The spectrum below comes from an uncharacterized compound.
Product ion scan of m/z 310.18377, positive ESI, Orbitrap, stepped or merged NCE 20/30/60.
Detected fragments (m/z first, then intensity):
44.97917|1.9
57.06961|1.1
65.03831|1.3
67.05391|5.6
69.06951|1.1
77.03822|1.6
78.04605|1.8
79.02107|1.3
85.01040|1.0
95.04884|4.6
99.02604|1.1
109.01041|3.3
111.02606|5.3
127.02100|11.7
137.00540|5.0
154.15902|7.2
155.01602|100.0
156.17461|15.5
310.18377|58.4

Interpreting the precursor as [M+H]+ gives M = 310.18377 - 1.0073, i.e. 309.1765 Da.
Candidate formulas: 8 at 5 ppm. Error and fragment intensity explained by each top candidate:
C15H21F2N5 0.0 ppm, 79%
C17H27NO2S +0.8 ppm, 100%
C10H27N7S2 -1.4 ppm, 79%
C12H28ClN5S +3.6 ppm, 23%
No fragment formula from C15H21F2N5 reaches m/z 127.02100, yet C17H27NO2S explains it as C6H7OS+.
Most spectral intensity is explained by C17H27NO2S; it sits at +0.8 ppm with RDBE 5.
Which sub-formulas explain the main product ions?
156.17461 C10H22N+, loss of C7H6O2S
155.01602 C7H7O2S+, loss of C10H21N
154.15902 C10H20N+, loss of C7H8O2S
127.02100 C6H7OS+, loss of C11H21NO
67.05391 C5H7+, loss of C12H21NO2S
Likely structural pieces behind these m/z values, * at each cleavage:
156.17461 *N1CCCC(C(C)(C)C)CC1
155.01602 *Cc1cc(C(=O)O)sc1C
154.15902 *N1CCCC(C(C)(C)C)CC1
127.02100 *C(=O)c1cc(*)c(C)s1
The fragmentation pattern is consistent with Cc1sc(C(=O)O)cc1CN1CCCC(C(C)(C)C)CC1, formula C17H27NO2S.
